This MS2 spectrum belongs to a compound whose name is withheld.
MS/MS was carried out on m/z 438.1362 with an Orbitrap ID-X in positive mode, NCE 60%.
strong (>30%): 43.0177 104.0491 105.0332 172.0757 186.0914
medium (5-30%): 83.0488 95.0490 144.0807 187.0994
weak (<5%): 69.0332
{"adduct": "[M+H]+", "neutral_mass": "437.1297", "precursor_ion": "C24H24NO5S+", "fragments": "187.0994 C12H13NO+; 186.0914 C12H12NO+; 172.0757 C11H10NO+; 144.0807 C10H10N+; 95.0490 C6H7O+; 69.0332 C4H5O+; 43.0177 C2H3O+", "formula": "C24H23NO5S", "groups": "carboxylic acid, methoxy, benzene ring, thiophene", "smiles": "COC(Cc1ccc(OCCc2nc(-c3ccccc3)oc2C)c2ccsc12)C(=O)O", "name": "Aleglitazar"}
